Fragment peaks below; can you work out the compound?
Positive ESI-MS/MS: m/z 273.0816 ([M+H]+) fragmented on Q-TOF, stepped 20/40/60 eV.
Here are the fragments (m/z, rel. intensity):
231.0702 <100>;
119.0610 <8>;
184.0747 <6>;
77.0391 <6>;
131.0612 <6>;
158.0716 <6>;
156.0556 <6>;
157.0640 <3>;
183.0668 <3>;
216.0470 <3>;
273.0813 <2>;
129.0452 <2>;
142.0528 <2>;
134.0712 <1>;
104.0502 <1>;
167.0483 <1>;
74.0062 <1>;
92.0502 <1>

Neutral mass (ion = [M+H]+): 273.0816 - 1.0073 = 272.0743 Da.
Formula: C13H12N4OS, +4.2 ppm, RDBE 10 (one of 36 candidates at 10 ppm).
Interpreting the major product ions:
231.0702 C11H11N4S+, loss of ketene (C2H2O)
183.0668 C10H7N4+, loss of C3H6OS
77.0391 C6H5+, loss of C7H8N4OS; phenyl
Assign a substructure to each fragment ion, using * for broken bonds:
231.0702 *Nc1c(C#N)c(SC)nn1-c1ccccc1
183.0668 *Nc1c(C#N)c(*)nn1-c1ccccc1
77.0391 *c1ccccc1
Thus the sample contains N-[4-cyano-3-(methylsulfanyl)-1-phenyl-1H-pyrazol-5-yl]acetamide (C13H12N4OS), drawn as CSc1nn(-c2ccccc2)c(NC(C)=O)c1C#N.
